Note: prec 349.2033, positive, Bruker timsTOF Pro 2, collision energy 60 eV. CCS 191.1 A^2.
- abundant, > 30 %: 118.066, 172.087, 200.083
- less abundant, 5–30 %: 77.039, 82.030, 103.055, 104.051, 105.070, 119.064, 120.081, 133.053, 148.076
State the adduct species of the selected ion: [M+H]+. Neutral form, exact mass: 348.1950. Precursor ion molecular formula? C21H25N4O+. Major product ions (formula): 200.083 C11H10N3O+; 172.087 C10H10N3+; 148.076 C9H10NO+; 118.066 C8H8N+; 105.070 C8H9+. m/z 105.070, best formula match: C8H9+. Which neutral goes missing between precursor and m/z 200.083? C10H15N. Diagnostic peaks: 77.039 = phenyl. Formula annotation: C21H24N4O. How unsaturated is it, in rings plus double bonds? 12. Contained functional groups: amide, benzene ring. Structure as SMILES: CCN(C(=O)Cc1nnc(-c2ccccc2)n1C)c1cc(C)ccc1C.
